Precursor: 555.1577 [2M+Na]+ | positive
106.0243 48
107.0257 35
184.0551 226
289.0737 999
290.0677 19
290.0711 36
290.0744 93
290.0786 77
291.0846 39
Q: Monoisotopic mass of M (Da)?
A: 266.0837
Q: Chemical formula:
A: C11H14N4O2S
Q: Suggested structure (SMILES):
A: Cc1cc(C(=O)Nc2nnc(CC(C)C)s2)no1
Q: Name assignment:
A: 5-methyl-N-[5-(2-methylpropyl)-1,3,4-thiadiazol-2-yl]-1,2-oxazole-3-carboxamide
Q: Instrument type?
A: Bruker timsTOF Pro 2
Q: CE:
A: 40 eV
Q: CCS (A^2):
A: 238.4
